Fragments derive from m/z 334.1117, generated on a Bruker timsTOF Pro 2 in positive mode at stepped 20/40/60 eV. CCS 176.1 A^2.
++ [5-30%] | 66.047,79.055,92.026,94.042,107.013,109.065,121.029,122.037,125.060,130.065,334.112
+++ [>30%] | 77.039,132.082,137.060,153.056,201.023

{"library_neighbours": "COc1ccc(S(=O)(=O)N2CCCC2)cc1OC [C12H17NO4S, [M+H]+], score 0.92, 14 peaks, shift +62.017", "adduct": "[M+H]+", "candidate_formulas": "C9H19Cl2F2N7 (-0.8 ppm), C17H19NO4S (+2.8 ppm), C9H16ClN9O3 (-6.1 ppm), C20H13F2N3 (-10.0 ppm); 67 CHNOPSFCl formulas within 10 ppm", "formula": "C17H19NO4S", "precursor_ion": "C17H20NO4S+", "fragments": "201.023 C8H9O4S+, 137.060 C8H9O2+, 132.082 C9H10N+, 94.042 C6H6O+, 77.039 C6H5+", "smiles": "COc1ccc(S(=O)(=O)N2CCc3ccccc3C2)cc1OC", "name": "2-(3,4-dimethoxybenzenesulfonyl)-1,2,3,4-tetrahydroisoquinoline"}
